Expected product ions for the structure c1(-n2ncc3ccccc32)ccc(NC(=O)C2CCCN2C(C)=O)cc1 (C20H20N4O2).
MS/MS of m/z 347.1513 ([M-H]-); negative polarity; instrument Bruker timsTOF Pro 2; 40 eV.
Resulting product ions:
strong (>30%): 208.0877 305.1407
medium (5-30%): 102.0356
weak (<5%): 105.0457
